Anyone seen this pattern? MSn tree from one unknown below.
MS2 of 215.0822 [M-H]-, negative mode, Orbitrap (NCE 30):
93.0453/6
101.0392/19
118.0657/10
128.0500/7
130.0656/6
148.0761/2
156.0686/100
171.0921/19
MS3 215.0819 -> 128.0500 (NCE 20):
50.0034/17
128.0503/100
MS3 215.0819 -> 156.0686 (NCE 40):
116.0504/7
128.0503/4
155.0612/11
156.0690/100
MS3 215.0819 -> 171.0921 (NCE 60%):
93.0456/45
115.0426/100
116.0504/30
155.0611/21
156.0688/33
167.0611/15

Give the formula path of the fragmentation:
C12H11N2O2- -(C3H5NO2)-> C9H6N-
C12H11N2O2- -(C2H3O2)-> C10H8N2-
C12H11N2O2- -(CO2)-> C11H11N2-
Question: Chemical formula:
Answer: C12H12N2O2
Question: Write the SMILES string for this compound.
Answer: Cc1nn(CC(=O)O)cc1-c1ccccc1
